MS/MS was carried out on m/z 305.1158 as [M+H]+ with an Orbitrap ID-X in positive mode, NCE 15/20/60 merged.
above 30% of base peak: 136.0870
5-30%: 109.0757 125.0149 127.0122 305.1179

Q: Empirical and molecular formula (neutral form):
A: C15H17ClN4O
Q: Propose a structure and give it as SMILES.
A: Cn1ncc2c1CCNC2C(=O)NCc1ccc(Cl)cc1
Q: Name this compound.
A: N-[(4-chlorophenyl)methyl]-1-methyl-1H,4H,5H,6H,7H-pyrazolo[4,3-c]pyridine-4-carboxamide
